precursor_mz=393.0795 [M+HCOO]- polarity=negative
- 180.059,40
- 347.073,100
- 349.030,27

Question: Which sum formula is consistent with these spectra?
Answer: C16H17ClN4OS
Question: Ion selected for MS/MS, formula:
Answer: C17H18ClN4O3S-
Question: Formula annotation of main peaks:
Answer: 347.073 C16H16ClN4OS-
Question: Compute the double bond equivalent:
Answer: 10
Question: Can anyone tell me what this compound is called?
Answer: N~1~-(4-CHLOROPHENYL)-2-{[6-(1-PYRROLIDINYL)-3-PYRIDAZINYL]SULFANYL}ACETAMIDE
Question: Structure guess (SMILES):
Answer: n1nc(N2CCCC2)ccc1SCC(=O)Nc1ccc(Cl)cc1
Question: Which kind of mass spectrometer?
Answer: Orbitrap ID-X
Question: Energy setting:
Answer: NCE 15/20/60 merged
